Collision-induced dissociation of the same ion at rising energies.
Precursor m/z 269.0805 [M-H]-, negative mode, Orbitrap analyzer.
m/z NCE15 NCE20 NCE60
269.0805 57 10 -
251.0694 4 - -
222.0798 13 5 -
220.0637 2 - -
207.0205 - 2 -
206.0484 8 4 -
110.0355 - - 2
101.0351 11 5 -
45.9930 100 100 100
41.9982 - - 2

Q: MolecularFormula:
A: C11H15ClN4O2
Q: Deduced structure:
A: CCN(Cc1ccc(Cl)nc1)C(=C[N+](=O)[O-])NC
Q: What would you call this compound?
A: Nitenpyram
